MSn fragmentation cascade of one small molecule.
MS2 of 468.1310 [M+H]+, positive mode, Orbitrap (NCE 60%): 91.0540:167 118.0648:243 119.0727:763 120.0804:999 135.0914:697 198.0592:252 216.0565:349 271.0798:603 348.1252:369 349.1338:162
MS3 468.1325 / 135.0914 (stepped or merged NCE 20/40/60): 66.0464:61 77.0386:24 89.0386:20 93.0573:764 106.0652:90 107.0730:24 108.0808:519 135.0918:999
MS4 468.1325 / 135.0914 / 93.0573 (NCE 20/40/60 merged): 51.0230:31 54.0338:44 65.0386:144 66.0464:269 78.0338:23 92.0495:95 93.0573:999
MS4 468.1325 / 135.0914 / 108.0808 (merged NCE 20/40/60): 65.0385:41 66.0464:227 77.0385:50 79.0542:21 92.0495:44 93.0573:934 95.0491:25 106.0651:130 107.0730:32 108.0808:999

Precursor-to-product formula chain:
C20H21F3N5O3S+, minus C12H10F3N3O3S gives C8H11N2+, minus C2H4N gives C6H7N+
C20H21F3N5O3S+, minus C12H10F3N3O3S gives C8H11N2+, minus CHN gives C7H10N+
FORMULA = C20H20F3N5O3S
SMILES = CN(c1cccc(CNc2nc(Nc3ccc(O)cc3)ncc2C(F)(F)F)c1)S(C)(=O)=O
